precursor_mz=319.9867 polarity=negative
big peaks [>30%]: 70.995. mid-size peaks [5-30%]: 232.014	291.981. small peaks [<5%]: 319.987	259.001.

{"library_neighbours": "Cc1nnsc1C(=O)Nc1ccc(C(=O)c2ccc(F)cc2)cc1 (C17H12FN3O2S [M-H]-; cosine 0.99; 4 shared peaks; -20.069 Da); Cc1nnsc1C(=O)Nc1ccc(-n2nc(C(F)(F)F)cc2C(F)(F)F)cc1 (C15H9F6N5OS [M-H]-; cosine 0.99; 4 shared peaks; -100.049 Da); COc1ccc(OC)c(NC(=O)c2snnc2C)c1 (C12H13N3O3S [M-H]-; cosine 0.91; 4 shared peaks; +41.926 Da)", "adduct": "[M-H]-", "neutral_mass": "320.9950", "candidate_formulas": "C8H14Cl2FN3OS2 (+0.1 ppm), C11H9F2NO4S2 (-0.4 ppm), C9H4ClN9OS (-2.6 ppm), C11H7ClF3N3OS (-3.3 ppm), C12H5F2N5S2 (-4.6 ppm); 37 CHNOPSFCl formulas within 5 ppm", "formula": "C11H7ClF3N3OS", "precursor_ion": "C11H6ClF3N3OS-", "smiles": "Clc1ccc(C(F)(F)F)cc1NC(=O)c1snnc1C", "instrument": "Orbitrap ID-X", "collision_energy": "NCE 30"}
